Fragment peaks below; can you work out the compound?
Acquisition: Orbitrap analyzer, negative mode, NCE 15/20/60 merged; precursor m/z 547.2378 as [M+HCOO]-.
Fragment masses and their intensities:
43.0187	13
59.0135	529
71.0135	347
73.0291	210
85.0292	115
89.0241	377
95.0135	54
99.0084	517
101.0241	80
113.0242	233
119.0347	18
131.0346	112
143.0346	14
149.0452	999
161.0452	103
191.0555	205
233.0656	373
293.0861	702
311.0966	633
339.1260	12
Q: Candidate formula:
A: C24H38O11
Q: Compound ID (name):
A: Salvionoside B
Q: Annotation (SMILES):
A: CC1=CC(=O)CC(C)(C)C1C=CC(C)OC1OC(CO)C(O)C(O)C1OC1OCC(O)(CO)C1O
Q: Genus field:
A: Trifolium
